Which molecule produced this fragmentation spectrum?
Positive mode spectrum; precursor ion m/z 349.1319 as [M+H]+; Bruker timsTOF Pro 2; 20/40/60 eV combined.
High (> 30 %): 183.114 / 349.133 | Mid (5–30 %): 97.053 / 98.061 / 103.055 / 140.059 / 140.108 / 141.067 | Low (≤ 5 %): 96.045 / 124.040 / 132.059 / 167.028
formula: C18H21ClN2O3
smiles: Cc1nc(CC(C)C)oc1C(=O)NC1CCOc2c(Cl)cccc21
